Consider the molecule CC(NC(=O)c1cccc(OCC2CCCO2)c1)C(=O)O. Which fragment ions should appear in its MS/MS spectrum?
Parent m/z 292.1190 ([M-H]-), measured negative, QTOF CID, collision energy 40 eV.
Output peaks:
msms = [(177.0919, 29, "C11H13O2-"), (164.0711, 23, "C9H10NO2-"), (162.0559, 21, "C9H8NO2-"), (122.0377, 2, "C7H6O2-"), (121.0299, 5, "C7H5O2-"), (106.0421, 6, "C7H6O-"), (93.0340, 8, "C6H5O-"), (92.0261, 100, "C6H4O-")]
